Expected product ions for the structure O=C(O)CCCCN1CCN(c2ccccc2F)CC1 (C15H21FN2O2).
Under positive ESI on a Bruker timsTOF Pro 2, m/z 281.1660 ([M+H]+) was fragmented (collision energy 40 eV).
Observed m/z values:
+++ 30-100%	138.072 [C8H9FN+]
++ 5-30%	83.050 [C5H7O+]	91.055	98.097 [C6H12N+]	101.060 [C5H9O2+]	126.092 [C7H12NO+]	178.091 [C10H11FN2+]	181.114 [C10H14FN2+]
Collision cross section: 165.5
